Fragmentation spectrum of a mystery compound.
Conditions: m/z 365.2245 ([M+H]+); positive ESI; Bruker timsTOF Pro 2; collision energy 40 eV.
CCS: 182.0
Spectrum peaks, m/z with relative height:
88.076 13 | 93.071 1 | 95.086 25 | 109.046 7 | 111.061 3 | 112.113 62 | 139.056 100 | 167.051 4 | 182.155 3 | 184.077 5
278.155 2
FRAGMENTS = 139.056 C8H8FO+, 112.113 C7H14N+, 95.086 C7H11+
FORMULA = C20H29FN2O3
GROUPS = amide, methoxy, tertiary amine, benzene ring, morpholine, aryl fluoride
SMILES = C(C(=O)NC(C)C1(N2CCOCC2)CCCC1)c1cc(F)ccc1OC
NAME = 2-(5-fluoro-2-methoxyphenyl)-N-{1-[1-(morpholin-4-yl)cyclopentyl]ethyl}acetamide
